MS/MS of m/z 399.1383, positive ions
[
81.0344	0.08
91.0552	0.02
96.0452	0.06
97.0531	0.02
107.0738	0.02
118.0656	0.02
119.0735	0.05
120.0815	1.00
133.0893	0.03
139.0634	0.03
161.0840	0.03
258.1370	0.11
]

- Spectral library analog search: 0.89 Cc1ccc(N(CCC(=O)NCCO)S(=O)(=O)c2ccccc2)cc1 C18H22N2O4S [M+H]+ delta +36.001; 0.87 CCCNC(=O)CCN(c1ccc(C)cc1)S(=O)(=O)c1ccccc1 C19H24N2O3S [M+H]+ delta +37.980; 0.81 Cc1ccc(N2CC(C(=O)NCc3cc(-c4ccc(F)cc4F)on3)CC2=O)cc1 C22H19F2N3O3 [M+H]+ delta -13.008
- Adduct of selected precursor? [M+H]+
- what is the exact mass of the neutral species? 398.1300
- Candidate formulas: C13H21ClF6N4O (+0.5 ppm), C14H26ClF3O7 (-2.2 ppm), C21H22N2O4S (+2.5 ppm), C9H19F5N8O2S (+9.6 ppm); 162 CHNOPSFCl formulas within 10 ppm
- what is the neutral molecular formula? C21H22N2O4S
- Compound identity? N-[(furan-2-yl)methyl]-3-[N-(4-methylphenyl)benzenesulfonamido]propanamide
- What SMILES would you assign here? Cc1ccc(N(CCC(=O)NCc2ccco2)S(=O)(=O)c2ccccc2)cc1
- Instrument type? Bruker timsTOF Pro 2
- Which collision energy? 40 eV
- CCS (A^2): 193.3
